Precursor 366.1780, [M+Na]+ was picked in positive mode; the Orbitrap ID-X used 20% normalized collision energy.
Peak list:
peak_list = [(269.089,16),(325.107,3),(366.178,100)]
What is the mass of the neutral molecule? 343.1896
What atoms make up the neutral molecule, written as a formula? C19H25N3O3
Determine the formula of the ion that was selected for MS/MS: C19H25N3NaO3+
Assign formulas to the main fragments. 269.089 C13H14N2NaO3+
Which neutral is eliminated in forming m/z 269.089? C6H11N
Tentative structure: O=C(C(NC(=O)N1CCCC2CC21)c1ccccc1)N1CCOCC1
